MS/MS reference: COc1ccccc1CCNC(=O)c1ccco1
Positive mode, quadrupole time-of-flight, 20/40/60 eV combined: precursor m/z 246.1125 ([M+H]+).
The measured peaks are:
Major (> 30 %): 105.0704 [C8H9+]; 135.0811 [C9H11O+]
Moderate (5–30 %): 77.0391 [C6H5+]; 79.0548 [C6H7+]; 91.0546 [C7H7+]; 95.0132 [C5H3O2+]; 103.0546 [C8H7+]; 120.0573 [C8H8O+]
Minor (≤ 5 %): 246.1131 [C14H16NO3+]
Ion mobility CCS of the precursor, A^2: 152.1
